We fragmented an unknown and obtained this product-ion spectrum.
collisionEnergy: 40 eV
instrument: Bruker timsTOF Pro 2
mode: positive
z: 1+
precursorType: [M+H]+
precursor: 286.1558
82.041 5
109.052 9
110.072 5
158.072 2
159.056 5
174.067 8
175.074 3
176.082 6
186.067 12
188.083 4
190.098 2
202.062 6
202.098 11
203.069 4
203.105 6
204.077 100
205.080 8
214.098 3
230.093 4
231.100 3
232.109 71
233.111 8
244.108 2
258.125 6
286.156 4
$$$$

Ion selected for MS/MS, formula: C16H20N3O2+
Write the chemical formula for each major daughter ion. 258.125 C14H16N3O2+, 232.109 C12H14N3O2+, 204.077 C10H10N3O2+, 202.098 C11H12N3O+, 202.062 C10H8N3O2+, 186.067 C10H8N3O+, 174.067 C9H8N3O+, 109.052 C6H7NO+
Elemental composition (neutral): C16H19N3O2
Rings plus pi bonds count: 9
Functional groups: aniline nitrogen, benzene ring
What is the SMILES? CCn1ccnc(Nc2ccc(OCC3CC3)cc2)c1=O
